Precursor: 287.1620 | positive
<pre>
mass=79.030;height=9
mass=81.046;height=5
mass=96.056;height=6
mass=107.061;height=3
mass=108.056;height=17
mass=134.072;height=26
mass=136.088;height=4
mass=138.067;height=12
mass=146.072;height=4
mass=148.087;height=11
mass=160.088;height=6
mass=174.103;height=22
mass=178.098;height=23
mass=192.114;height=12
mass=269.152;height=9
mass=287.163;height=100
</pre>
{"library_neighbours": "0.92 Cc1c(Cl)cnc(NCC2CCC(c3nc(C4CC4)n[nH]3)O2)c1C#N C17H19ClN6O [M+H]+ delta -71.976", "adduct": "[M+H]+", "formula": "C14H18N6O", "fragments": "178.098 C9H12N3O+; 174.103 C10H12N3+; 134.072 C7H8N3+", "groups": "pyrimidine", "smiles": "c1cnc(NCC2CCC(c3nc(C4CC4)n[nH]3)O2)nc1", "instrument": "Bruker timsTOF Pro 2", "collision_energy": "20/40/60 eV combined", "ccs": "163.9"}
